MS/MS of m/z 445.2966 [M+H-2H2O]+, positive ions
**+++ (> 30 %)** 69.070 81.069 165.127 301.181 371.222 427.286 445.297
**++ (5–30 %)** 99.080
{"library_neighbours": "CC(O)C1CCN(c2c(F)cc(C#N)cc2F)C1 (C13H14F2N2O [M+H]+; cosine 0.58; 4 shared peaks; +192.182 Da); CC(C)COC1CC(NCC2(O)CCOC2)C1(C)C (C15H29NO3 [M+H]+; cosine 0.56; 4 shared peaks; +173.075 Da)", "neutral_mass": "480.3087", "formula": "C27H44O7", "diagnostic_ions": "69.070 = prenyl cation", "np_class": "Terpenoids / Steroids", "name": "20-HYDROXYECDYSONE", "smiles": "CC(C)(O)CCC(O)C(C)(O)C1CCC2(O)C3=CC(=O)C4CC(O)C(O)CC4(C)C3CCC12C", "reported_from": "Rhaponticum carthamoides, Ajuga reptans, Rhaponticum integrifolium, Spinacia oleracea and 95 more", "instrument": "Orbitrap ID-X", "collision_energy": "NCE 20/30/60 merged"}
